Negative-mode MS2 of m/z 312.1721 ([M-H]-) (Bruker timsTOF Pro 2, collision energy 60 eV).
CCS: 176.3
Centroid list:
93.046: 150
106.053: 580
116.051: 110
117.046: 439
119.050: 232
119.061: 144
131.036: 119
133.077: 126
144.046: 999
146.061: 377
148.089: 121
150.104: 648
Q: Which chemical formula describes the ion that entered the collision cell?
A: C18H22N3O2-
Q: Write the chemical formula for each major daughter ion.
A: 150.104 C8H12N3-, 146.061 C9H8NO-, 144.046 C9H6NO-, 119.061 C7H7N2-, 119.050 C8H7O-, 117.046 C7H5N2-, 106.053 C6H6N2-, 93.046 C5H5N2-
Q: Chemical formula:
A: C18H23N3O2
Q: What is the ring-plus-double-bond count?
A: 9
Q: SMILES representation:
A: COc1ccccc1CCC(=O)N1CCCCC1c1ncc[nH]1
